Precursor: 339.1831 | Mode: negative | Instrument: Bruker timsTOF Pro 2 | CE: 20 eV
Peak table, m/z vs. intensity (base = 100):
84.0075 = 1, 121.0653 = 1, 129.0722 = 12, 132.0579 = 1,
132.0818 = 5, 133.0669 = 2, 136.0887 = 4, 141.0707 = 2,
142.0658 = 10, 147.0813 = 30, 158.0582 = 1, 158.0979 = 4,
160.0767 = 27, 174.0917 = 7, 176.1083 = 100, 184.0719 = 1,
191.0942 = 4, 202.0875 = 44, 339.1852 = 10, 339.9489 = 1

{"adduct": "[M-H]-", "formula": "C19H24N4O2", "groups": "alcohol; urea; benzene ring; pyrazole", "smiles": "c1ccc(C2(CNC(=O)Nc3cn(C)nc3C3CC3)CC(O)C2)cc1"}
